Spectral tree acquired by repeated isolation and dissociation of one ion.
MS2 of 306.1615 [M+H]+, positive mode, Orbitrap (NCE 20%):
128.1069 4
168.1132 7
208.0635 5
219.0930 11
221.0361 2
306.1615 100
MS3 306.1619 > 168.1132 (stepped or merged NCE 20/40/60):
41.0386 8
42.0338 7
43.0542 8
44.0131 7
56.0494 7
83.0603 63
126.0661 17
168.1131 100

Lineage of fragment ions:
C16H21FN3O2+ -(C8H7FO)-> C8H14N3O+
Formula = C16H20FN3O2
Smiles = CC(C)c1cc(C(=O)NC(CO)c2ccc(F)cc2)n(C)n1
